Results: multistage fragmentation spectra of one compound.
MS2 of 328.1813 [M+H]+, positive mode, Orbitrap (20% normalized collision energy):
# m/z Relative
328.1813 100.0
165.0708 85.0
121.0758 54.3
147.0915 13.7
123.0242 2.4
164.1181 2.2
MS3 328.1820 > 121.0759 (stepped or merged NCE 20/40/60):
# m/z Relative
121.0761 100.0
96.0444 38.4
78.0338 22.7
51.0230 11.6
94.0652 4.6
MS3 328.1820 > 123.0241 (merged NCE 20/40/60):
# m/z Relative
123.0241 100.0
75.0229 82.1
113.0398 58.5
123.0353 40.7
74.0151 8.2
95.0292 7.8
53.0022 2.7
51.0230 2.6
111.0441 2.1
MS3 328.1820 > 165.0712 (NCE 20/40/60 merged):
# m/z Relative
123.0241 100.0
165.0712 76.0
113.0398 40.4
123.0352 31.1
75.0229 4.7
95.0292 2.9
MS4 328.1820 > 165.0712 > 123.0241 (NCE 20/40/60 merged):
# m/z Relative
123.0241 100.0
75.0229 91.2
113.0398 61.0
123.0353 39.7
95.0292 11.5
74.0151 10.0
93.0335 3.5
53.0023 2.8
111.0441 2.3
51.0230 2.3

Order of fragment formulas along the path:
C19H23FN3O+ -(C12H14FNO)-> C7H9N2+
C19H23FN3O+ -(C12H19N3)-> C7H4FO+
C19H23FN3O+ -(C9H13N3)-> C10H10FO+ -(C3H6)-> C7H4FO+
- Formula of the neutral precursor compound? C19H22FN3O
- Output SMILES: O=C(CCCN1CCN(c2ccccn2)CC1)c1ccc(F)cc1
- Identity: Azaperone
